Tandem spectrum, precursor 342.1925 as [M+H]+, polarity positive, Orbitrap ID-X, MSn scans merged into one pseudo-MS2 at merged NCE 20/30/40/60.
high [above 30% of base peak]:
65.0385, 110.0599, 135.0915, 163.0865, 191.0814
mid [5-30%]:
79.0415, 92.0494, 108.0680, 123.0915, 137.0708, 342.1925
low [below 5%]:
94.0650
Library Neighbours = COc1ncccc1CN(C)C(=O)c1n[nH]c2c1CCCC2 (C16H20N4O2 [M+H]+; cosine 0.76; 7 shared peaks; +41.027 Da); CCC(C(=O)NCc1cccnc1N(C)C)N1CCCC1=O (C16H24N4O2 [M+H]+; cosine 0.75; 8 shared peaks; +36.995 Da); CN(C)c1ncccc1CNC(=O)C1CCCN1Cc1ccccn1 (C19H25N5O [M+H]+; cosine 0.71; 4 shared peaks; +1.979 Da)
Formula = C18H23N5O2
Smiles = CC(C(=O)NCc1cccnc1N(C)C)n1nc2c(cc1=O)CCC2
